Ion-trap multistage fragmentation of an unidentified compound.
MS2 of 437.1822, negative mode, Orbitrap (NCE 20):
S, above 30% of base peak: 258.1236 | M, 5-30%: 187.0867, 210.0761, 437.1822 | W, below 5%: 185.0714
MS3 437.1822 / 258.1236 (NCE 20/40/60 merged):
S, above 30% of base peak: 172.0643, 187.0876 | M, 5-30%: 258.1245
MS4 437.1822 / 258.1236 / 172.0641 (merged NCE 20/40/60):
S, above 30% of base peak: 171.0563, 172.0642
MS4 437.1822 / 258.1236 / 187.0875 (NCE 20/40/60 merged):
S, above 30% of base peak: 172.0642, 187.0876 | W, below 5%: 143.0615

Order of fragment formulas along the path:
C23H25N4O5-, minus C9H9NO3 gives C14H16N3O2-, minus C4H8NO gives C10H8N2O-
C23H25N4O5-, minus C9H9NO3 gives C14H16N3O2-, minus C3H5NO gives C11H11N2O-
ADDUCT: [M-H]-
FORMULA: C23H26N4O5
NAME: 3-(4-{[(3,5-DIMETHOXYPHENYL)CARBAMOYL]METHYL}-3-OXO-3,4-DIHYDROQUINOXALIN-2-YL)-N-ETHYLPROPANAMIDE
SMILES: CCNC(=O)CCc1nc2ccccc2n(CC(=O)Nc2cc(OC)cc(OC)c2)c1=O
